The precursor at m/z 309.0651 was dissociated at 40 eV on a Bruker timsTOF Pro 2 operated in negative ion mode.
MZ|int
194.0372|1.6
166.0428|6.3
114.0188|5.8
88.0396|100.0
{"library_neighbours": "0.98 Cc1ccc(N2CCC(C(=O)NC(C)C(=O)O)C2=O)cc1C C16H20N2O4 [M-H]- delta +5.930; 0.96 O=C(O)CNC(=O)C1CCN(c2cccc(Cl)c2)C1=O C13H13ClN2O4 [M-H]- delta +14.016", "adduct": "[M-H]-", "candidate_formulas": "C14H15ClN2O4 (+1.1 ppm), C15H10F4N2O (-1.8 ppm), C9H17F3O6S (+8.3 ppm); 66 CHNOPSFCl formulas within 10 ppm", "formula": "C14H15ClN2O4", "fragments": "166.0428 C9H9ClN-, 114.0188 C4H4NO3-, 88.0396 C3H6NO2-", "smiles": "CC(NC(=O)C1CCN(c2cccc(Cl)c2)C1=O)C(=O)O"}
